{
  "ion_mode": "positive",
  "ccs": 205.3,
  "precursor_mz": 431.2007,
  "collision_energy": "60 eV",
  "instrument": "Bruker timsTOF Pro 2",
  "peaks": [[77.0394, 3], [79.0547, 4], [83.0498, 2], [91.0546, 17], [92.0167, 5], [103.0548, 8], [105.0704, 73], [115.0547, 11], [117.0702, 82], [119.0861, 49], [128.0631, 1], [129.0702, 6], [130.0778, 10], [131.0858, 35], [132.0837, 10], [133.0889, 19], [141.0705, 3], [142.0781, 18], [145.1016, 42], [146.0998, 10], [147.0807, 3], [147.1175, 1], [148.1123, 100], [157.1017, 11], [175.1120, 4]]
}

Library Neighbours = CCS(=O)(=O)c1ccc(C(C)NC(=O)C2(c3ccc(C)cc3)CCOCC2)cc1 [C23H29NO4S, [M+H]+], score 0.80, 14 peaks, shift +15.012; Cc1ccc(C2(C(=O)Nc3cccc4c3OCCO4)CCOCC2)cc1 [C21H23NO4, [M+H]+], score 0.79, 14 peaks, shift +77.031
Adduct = [M+H]+
Candidate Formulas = C23H30N2O4S (+1.8 ppm), C21H32F2N2OS2 (+2.4 ppm), C19H30N2O9 (-4.0 ppm), C13H29ClF2N10S (-4.6 ppm), C14H29F3N8S2 (+5.9 ppm); 144 CHNOPSFCl formulas within 10 ppm
Formula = C23H30N2O4S
Fragments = 148.1123 C10H14N+; 145.1016 C11H13+; 142.0781 C11H10+; 133.0889 C9H11N+; 131.0858 C10H11+; 119.0861 C9H11+; 117.0702 C9H9+; 105.0704 C8H9+
Diagnostic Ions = 91.0546 = benzyl/tropylium
Groups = amide, sulfonamide, benzene ring
Smiles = Cc1ccc(C2(C(=O)NC(C)c3ccc(S(=O)(=O)N(C)C)cc3)CCOCC2)cc1
